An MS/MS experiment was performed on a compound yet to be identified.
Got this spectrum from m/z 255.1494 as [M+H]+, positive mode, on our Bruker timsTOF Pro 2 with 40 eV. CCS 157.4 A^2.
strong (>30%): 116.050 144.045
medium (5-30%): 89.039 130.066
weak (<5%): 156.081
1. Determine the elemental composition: C16H18N2O
2. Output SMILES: O=C(c1cccc2cc[nH]c12)N(CC1CC1)C1CC1
